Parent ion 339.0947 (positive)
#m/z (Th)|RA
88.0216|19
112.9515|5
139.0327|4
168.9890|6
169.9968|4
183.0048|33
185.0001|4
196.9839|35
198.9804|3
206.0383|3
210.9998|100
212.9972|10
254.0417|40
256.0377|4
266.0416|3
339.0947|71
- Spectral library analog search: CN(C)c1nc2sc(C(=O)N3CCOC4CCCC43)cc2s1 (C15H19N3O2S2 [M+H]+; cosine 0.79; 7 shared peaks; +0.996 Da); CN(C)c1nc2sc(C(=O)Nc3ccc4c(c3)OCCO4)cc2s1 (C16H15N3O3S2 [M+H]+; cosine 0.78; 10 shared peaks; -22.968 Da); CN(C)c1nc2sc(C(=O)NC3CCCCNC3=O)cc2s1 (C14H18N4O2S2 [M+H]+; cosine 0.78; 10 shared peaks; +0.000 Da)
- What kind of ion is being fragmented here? [M+H]+
- Exact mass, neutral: 338.0871
- Formula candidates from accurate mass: C14H18N4O2S2 (+0.9 ppm), C9H13F3N8OS (-3.2 ppm), C13H14F4N2O4 (-4.6 ppm), C10H20F2O8S (+8.1 ppm), C9H16FN6O5P (-8.8 ppm); 102 CHNOPSFCl formulas within 10 ppm
- What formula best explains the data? C14H18N4O2S2
- Annotate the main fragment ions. 254.0417 C10H12N3OS2+; 210.9998 C8H7N2OS2+; 196.9839 C7H5N2OS2+
- What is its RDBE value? 8
- Give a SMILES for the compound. C(C)N1CCC(NC(=O)c2cc3sc(N(C)C)nc3s2)C1=O
- Instrument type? Bruker timsTOF Pro 2
- Energy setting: 20/40/60 eV combined
- Collision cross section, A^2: 187.8
